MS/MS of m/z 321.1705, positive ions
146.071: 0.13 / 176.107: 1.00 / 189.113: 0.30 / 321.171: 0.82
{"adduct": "[M+H]+", "neutral_mass": "320.1637", "formula": "C19H20N4O", "fragments": "189.113 C10H13N4+; 176.107 C11H14NO+; 146.071 C8H8N3+", "smiles": "Cc1cccc(CC(=O)NCCn2ccc(-c3ccccn3)n2)c1", "instrument": "Orbitrap ID-X", "collision_energy": "20% (normalized)"}
